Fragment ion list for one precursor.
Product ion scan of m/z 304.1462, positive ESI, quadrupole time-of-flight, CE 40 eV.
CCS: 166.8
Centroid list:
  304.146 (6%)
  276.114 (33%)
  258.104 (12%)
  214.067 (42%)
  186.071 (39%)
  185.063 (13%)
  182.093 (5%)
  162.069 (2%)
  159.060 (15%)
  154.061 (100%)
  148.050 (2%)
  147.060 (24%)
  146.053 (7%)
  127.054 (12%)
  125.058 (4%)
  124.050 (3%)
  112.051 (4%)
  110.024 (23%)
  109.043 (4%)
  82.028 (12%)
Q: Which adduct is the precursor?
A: [M+H]+
Q: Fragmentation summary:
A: 276.114 C14H15FN3O2+; 258.104 C14H13FN3O+; 182.093 C8H12N3O2+; 154.061 C6H8N3O2+; 147.060 C10H8F+; 146.053 C10H7F+; 127.054 C10H7+; 82.028 C4H4NO+
Q: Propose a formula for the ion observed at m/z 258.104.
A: C14H13FN3O+
Q: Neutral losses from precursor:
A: C2H4 (ethylene) to 276.114, C2H6O (ethanol) to 258.104
Q: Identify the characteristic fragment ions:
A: 109.043 = fluorobenzyl
Q: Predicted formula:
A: C16H18FN3O2
Q: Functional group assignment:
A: alcohol, aniline nitrogen, benzene ring, pyrrolidine, pyrimidine, aryl fluoride
Q: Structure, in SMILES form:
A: CCOc1cc(N2CC(O)CC2c2ccc(F)cc2)ncn1
